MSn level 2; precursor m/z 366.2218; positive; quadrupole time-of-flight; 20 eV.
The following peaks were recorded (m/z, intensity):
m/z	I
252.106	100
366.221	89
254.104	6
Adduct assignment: [M+H]+
Neutral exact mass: 365.2137
Identify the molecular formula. C19H31N3O2S
Which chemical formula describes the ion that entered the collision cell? C19H32N3O2S+
What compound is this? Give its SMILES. C(CN1CCN(CC)CC1)N(CCC)C(=O)c1cc2c(s1)CCOC2
